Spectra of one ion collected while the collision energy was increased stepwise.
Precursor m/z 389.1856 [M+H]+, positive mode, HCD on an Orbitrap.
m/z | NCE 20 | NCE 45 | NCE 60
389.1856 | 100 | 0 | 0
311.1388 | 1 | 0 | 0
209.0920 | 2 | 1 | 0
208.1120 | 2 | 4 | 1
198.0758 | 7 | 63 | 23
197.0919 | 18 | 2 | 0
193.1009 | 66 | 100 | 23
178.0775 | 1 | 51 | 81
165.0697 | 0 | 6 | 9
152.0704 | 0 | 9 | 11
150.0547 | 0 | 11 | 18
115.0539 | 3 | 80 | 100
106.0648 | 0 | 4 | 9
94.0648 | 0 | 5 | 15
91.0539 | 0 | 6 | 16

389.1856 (C24H25N2O3+) rules the low-energy spectrum, and 115.0539 (C9H7+) rules the high-energy one.
Q: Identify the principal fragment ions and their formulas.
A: 197.0919 C9H13N2O3+; 193.1009 C15H13+; 178.0775 C14H10+; 152.0704 C8H10NO2+; 150.0547 C8H8NO2+; 115.0539 C9H7+; 94.0648 C6H8N+; 91.0539 C7H7+
Q: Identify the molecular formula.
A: C24H24N2O3
Q: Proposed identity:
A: 2-[2-(oxan-4-yl)-1,3-oxazole-4-carbonyl]-4-phenyl-1,2,3,4-tetrahydroisoquinoline
Q: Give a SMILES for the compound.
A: O=C(c1coc(C2CCOCC2)n1)N1Cc2ccccc2C(c2ccccc2)C1
